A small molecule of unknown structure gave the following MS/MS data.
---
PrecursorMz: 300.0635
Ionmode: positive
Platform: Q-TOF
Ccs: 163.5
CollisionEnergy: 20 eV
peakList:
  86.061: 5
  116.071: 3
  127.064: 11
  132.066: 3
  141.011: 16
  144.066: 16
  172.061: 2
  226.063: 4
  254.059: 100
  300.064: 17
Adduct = [M+H]+
Neutral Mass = 299.0561
Precursor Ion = C13H15ClNO5+
Fragments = 254.059 C12H13ClNO3+; 144.066 C6H10NO3+; 141.011 C7H6ClO+
Neutral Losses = CH2O2 (formic acid (or H2O + CO)) to 254.059
Formula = C13H14ClNO5
Rdbe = 7
Groups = carboxylic acid; amide; benzene ring; morpholine; aryl chloride
Smiles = O=C(O)C1COCCN1C(=O)COc1ccccc1Cl
